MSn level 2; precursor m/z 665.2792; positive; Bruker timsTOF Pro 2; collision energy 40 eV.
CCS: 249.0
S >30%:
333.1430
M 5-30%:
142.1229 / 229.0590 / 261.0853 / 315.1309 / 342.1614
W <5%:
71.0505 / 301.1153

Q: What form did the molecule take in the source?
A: [2M+H]+
Q: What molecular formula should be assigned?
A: C15H19F3N2O3
Q: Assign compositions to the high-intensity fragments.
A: 301.1153 C14H16F3N2O2+, 142.1229 C8H16NO+
Q: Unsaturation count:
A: 6
Q: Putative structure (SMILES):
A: O1C(COC)CN(C(=O)c2ccc(C(F)(F)F)cn2)CC1(C)C
